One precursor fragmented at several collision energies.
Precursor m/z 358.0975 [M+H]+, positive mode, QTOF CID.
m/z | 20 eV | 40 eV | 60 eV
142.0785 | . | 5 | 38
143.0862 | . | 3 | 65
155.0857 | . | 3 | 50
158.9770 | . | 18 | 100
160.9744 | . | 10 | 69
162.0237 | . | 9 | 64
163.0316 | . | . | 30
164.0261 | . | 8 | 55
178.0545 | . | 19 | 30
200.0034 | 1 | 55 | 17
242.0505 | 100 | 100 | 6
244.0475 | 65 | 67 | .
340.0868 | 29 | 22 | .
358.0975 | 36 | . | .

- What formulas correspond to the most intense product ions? 340.0868 C17H20Cl2NO2+, 242.0505 C12H14Cl2N+, 178.0545 C11H11Cl+, 163.0316 C10H8Cl+, 162.0237 C10H7Cl+, 155.0857 C12H11+, 143.0862 C11H11+, 142.0785 C11H10+
- Give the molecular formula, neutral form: C17H21Cl2NO3
- SMILES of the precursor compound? CC(CO)(CO)C(=O)N1CCC(=Cc2cc(Cl)ccc2Cl)CC1
